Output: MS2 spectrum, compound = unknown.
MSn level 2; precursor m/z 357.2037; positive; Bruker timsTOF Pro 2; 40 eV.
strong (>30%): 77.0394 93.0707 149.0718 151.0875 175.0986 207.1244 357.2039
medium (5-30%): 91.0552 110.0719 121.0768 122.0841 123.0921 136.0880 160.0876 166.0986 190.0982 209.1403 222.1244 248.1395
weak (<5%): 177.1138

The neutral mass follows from [M+H]+ as 357.2037 - 1.0073 = 356.1964 Da.
The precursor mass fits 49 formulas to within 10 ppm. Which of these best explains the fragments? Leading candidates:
C18H24N6O2 +1.0 ppm, 100%
C15H25FN6O3 -2.2 ppm, 100%
C13H25ClN10 +3.4 ppm, 100%
C16H29N4O3P -3.7 ppm, 100%
Tie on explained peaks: C18H24N6O2 vs C13H25ClN10. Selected C18H24N6O2 at +1.0 ppm, RDBE 10.
Annotated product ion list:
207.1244 C10H15N4O+, loss of C8H10N2O
175.0986 C9H11N4+, loss of C9H14N2O2
160.0876 C9H10N3+, loss of C9H15N3O2
151.0875 C8H11N2O+, loss of C10H14N4O
149.0718 C8H9N2O+, loss of C10H16N4O
Each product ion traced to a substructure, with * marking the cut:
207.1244 *N1CC(OC)CC1c1nc(C2CC2)n[nH]1
175.0986 *C1CC(c2nc(C3CC3)n[nH]2)N(*)C1
151.0875 *C(=O)c1cc(C)nnc1CC
149.0718 *C(=O)c1cc(C)nnc1CC
Candidate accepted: O(C)C1CC(c2nc(C3CC3)n[nH]2)N(C(=O)c2cc(C)nnc2CC)C1, C18H24N6O2.
